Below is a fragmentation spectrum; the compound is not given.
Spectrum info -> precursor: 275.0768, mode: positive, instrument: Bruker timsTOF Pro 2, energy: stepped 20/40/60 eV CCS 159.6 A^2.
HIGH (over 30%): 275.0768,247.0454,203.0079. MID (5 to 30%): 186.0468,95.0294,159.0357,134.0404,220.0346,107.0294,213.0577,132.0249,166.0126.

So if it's [M+H]+, the molecule itself is 275.0768 - 1.0073 = 274.0695 Da.
Against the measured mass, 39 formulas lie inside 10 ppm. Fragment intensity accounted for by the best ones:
C7H19ClN4OS2 +2.3 ppm, 71%
C13H11FN4S +2.5 ppm, 100%
C6H19N4O2PS2 +3.0 ppm, 71%
Peak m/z 95.0294 is consistent with C6H4F+, a subformula of C13H11FN4S but not of C7H19ClN4OS2.
Since C13H11FN4S explains more fragment intensity than any rival, it was chosen (+2.5 ppm, RDBE 10).
Explained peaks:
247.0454 C11H8FN4S+, loss of ethylene (C2H4)
213.0577 C11H6FN4+, loss of C2H6S
95.0294 C6H4F+, loss of C7H8N4S
Result: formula C13H11FN4S, SMILES CCSc1ncnc2c1cnn2-c1ccc(F)cc1
